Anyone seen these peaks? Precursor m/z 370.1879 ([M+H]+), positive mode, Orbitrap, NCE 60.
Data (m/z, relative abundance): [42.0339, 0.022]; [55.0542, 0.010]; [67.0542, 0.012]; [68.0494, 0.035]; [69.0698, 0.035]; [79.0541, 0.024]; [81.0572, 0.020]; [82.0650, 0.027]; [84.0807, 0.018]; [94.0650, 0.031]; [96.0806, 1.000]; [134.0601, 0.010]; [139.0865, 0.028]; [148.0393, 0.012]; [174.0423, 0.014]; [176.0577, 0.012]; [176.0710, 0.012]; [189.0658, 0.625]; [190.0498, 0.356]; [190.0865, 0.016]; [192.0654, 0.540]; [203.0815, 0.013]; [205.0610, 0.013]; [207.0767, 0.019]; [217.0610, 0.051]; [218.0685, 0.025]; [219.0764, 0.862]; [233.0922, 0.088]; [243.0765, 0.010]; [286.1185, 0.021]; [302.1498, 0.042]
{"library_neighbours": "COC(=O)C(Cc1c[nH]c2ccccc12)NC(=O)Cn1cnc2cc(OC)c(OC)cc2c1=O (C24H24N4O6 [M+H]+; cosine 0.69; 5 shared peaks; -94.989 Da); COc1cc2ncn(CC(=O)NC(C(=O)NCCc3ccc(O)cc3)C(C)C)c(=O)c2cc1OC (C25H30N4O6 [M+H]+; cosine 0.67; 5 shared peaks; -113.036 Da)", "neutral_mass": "369.1801", "formula": "C19H23N5O3", "fragments": "233.0922 C12H13N2O3+; 219.0764 C11H11N2O3+; 190.0498 C10H8NO3+; 189.0658 C10H9N2O2+; 96.0806 C6H10N+", "smiles": "COc1cc2nc(CN3CCCC(n4ccnc4)C3)[nH]c(=O)c2cc1OC"}
